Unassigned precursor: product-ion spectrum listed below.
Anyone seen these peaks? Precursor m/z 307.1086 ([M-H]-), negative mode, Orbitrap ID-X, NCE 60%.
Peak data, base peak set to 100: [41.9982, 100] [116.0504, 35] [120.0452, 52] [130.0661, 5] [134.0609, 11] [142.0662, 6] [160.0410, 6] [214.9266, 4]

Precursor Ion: C18H15N2O3-
Diagnostic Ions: 41.9982 = cyanate
Formula: C18H16N2O3
Groups: carboxylic acid; amide; benzene ring; indole
Smiles: O=C(NC(Cc1c[nH]c2ccccc12)C(=O)O)c1ccccc1
Name: N-benzoyltryptophan
